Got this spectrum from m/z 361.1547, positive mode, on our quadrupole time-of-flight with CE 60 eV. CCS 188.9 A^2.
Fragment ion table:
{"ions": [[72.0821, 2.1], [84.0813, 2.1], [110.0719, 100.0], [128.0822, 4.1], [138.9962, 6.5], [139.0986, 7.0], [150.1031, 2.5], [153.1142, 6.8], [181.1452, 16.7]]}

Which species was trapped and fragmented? [M+H]+
Suggest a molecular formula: C17H21ClN6O
Inferred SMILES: c1(CC)nc(CN(CCC)Cc2nnc(-c3ccccc3Cl)o2)n[nH]1
